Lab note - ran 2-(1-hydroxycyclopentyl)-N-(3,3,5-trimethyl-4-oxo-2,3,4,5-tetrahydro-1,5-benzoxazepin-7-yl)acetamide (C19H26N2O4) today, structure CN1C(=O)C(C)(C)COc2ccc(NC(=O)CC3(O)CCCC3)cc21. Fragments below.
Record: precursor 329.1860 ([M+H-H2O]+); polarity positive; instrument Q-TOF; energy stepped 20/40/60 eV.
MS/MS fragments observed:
-----
79.0552;0.056 = C6H7+
81.0708;0.141 = C6H9+
109.0655;0.055 = C7H9O+
135.0559;0.168 = C7H7N2O+
136.0637;0.234 = C7H8N2O+
149.0716;0.068 = C8H9N2O+
151.0871;0.114 = C8H11N2O+
161.0351;0.170 = C8H5N2O2+
162.0428;0.152 = C8H6N2O2+
163.0505;0.099 = C8H7N2O2+
177.0666;0.141 = C9H9N2O2+
185.0719;0.105 = C11H9N2O+
188.0953;0.062 = C11H12N2O+
203.1184;0.096 = C12H15N2O+
219.1135;0.078 = C12H15N2O2+
221.1293;1.000 = C12H17N2O2+
244.1214;0.060 = C14H16N2O2+
247.1085;0.259 = C13H15N2O3+
259.1449;0.749 = C15H19N2O2+
329.1866;0.138 = C19H25N2O3+
-----
Collision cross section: 186.8
